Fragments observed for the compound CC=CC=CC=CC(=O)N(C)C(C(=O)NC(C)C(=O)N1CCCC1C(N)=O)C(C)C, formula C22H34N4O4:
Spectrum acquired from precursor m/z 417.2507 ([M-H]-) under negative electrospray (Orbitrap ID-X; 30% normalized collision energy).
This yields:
41.998	10	CNO-
93.071	8	C7H9-
113.035	12	C4H5N2O2-
113.072	5	C5H9N2O-
139.051	25	C6H7N2O2-
155.082	20	C7H11N2O2-
183.113	48	C9H15N2O2-
200.140	32	C9H18N3O2-
211.076	12
233.129	100	C13H17N2O2-
417.251	7	C22H33N4O4-
